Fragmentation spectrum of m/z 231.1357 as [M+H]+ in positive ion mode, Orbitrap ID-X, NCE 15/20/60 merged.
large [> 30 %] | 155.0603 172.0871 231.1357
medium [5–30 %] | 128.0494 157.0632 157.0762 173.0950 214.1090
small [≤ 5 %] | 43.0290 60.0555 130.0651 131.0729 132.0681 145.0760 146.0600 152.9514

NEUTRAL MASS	230.1280
PRECURSOR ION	C11H15N6+
FRAGMENTS	214.1090 C11H12N5+, 173.0950 C10H11N3+, 172.0871 C10H10N3+, 157.0762 C10H9N2+, 157.0632 C9H7N3+, 155.0603 C10H7N2+, 145.0760 C9H9N2+, 128.0494 C9H6N+
NEUTRAL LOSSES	H3N (ammonia) to 214.1090
FORMULA	C11H14N6
RDBE	8
CLASS	Indanes
GROUPS	guanidine; benzene ring
SMILES	N=C(N)c1cccc2c1CCC2=NN=C(N)N
NAME	Sardomozide
